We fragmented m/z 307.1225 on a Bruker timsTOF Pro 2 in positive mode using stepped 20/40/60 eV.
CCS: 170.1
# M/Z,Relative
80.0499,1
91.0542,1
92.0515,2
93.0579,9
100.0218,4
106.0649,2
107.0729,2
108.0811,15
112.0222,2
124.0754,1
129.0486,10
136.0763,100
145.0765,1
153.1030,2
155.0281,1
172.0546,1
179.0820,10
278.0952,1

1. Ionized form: [M+H]+
2. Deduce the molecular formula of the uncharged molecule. C14H18N4O2S
3. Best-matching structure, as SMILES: C(NC(=O)NCc1cnc(C)s1)c1c(C)cc(C)[nH]c1=O
4. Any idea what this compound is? 1-[(4,6-dimethyl-2-oxo-1,2-dihydropyridin-3-yl)methyl]-3-[(2-methyl-1,3-thiazol-5-yl)methyl]urea
